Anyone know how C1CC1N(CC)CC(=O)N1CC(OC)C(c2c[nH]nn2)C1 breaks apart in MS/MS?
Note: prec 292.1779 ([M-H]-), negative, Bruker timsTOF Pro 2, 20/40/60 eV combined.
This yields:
107.049:5 [C7H7O-]|107.062:3 [C6H7N2-]|108.056:8 [C5H6N3-]|133.052:6 [C6H5N4-]|135.068:18 [C6H7N4-]
165.078:6 [C7H9N4O-]|167.094:100 [C7H11N4O-]|177.078:8 [C8H9N4O-]|260.152:5 [C13H18N5O-]|292.178:58 [C14H22N5O2-]
